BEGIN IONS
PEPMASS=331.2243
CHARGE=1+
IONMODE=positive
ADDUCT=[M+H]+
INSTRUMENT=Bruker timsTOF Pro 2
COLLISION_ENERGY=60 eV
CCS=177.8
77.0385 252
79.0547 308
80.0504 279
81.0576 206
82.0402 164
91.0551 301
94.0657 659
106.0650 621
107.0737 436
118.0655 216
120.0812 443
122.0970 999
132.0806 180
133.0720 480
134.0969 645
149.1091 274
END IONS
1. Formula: C17H26N6O
2. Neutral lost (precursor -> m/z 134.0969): C8H15N5O
3. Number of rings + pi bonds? 8
4. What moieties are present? methoxy; tertiary amine; pyrrolidine; pyrazole
5. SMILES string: COCc1n[nH]c(C2CN(CCc3ccnn3C)CC2C2CC2)n1
